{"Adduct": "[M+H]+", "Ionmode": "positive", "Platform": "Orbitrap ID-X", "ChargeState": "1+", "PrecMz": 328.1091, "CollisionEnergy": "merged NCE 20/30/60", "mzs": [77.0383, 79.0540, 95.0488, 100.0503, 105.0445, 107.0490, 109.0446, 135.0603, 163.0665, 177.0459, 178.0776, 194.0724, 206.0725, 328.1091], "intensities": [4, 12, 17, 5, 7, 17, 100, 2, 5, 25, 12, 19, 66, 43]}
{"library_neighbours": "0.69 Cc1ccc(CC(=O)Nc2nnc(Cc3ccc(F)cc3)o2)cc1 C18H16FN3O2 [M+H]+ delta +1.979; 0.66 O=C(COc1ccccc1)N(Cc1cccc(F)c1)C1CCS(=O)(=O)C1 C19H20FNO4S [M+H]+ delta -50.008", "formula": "C17H14FN3O3", "fragments": "206.0725 C10H9FN3O+, 194.0724 C9H9FN3O+, 177.0459 C9H6FN2O+, 109.0446 C7H6F+, 107.0490 C7H7O+", "groups": "amide; benzene ring; aryl fluoride", "smiles": "Fc1ccc(Cc2nnc(NC(=O)COc3ccccc3)o2)cc1"}
